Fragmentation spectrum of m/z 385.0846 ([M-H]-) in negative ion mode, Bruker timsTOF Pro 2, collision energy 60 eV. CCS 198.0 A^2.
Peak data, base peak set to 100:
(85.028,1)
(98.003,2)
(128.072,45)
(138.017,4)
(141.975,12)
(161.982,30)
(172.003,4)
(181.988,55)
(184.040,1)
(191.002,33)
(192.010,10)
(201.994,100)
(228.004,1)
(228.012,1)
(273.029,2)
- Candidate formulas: C8H19F4N6O3PS (+1.5 ppm), C17H17F3N2O3S (+1.8 ppm), C12H21ClF2N6S2 (-1.8 ppm), C15H22F3O4PS (-2.5 ppm), C17H20ClF5S (+6.3 ppm); 184 CHNOPSFCl formulas within 10 ppm
- Molecular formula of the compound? C17H17F3N2O3S
- Proposed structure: CC1(C(=O)O)CCN(C(=O)CCc2nc3cc(C(F)(F)F)ccc3s2)C1
